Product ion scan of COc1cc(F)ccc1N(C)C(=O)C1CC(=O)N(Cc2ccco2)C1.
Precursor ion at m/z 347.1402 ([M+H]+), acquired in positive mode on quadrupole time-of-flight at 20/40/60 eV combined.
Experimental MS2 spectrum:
81.033:100 156.082:10 162.070:7 167.037:10 182.062:5 190.065:3 191.074:4 222.093:7 250.087:56 279.112:27 279.119:4 347.143:3
